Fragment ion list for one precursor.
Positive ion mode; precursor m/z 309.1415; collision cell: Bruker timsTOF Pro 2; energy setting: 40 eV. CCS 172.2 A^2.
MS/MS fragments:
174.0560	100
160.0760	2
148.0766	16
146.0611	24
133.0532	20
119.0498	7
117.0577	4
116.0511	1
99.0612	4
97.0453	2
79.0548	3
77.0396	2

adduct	[M+H]+
neutral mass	308.1336
precursor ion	C16H19F2N2O2+
fragments	174.0560 C10H8NO2+; 117.0577 C8H7N+; 99.0612 C6H8F+
formula	C16H18F2N2O2
rdbe	8
groups	amide, methoxy, benzene ring, indole
smiles	c12cc(OC)ccc1[nH]c(C(=O)NCC1CCCC1(F)F)c2
name	N-[(2,2-difluorocyclopentyl)methyl]-5-methoxy-1H-indole-2-carboxamide
